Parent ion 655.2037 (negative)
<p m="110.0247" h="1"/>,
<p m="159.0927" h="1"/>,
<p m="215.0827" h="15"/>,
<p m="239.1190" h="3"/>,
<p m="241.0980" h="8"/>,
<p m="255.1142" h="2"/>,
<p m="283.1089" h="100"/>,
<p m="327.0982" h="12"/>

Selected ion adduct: [2M-H]-
Formula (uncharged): C17H16N2O5
Exercise: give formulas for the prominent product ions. 327.0982 C17H15N2O5-; 283.1089 C16H15N2O3-; 241.0980 C14H13N2O2-; 215.0827 C12H11N2O2-
Canonical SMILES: CC1CC(NC(=O)c2ccc(C(=O)O)o2)C(=O)N1c1ccccc1
Instrument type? Bruker timsTOF Pro 2
Collision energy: 40 eV
CCS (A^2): 258.7
